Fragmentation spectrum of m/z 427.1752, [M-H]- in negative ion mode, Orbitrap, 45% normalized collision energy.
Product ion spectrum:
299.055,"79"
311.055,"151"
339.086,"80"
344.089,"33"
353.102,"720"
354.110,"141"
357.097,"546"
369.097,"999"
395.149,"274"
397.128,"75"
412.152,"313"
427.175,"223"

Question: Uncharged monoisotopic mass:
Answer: 428.1835
Question: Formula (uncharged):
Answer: C24H28O7
Question: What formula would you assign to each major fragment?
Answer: 412.152 C23H24O7-, 395.149 C23H23O6-, 357.097 C19H17O7-, 354.110 C20H18O6-, 353.102 C20H17O6-, 339.086 C19H15O6-, 311.055 C17H11O6-, 299.055 C16H11O6-
Question: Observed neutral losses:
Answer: CH3 (a methyl radical) to 412.152; CH4O (methanol) to 395.149
Question: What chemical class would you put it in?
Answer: Organoheterocyclic compounds / Benzopyrans
Question: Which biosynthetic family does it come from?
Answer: Shikimates and Phenylpropanoids; Xanthones
Question: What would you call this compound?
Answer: Cratoxylone
Question: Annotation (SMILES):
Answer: c12cc(O)c(CCC(C)(C)O)c(O)c1c(=O)c1c(CC=C(C)C)c(OC)c(O)cc1o2
Question: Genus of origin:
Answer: Garcinia
